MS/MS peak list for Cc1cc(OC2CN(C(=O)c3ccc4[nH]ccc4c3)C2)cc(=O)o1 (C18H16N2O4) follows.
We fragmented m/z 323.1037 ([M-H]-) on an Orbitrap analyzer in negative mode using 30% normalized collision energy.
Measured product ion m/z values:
81.0342 9
125.0241 100
159.0560 7
180.0663 6
185.0716 7
197.0717 4
279.1136 5
323.1037 36
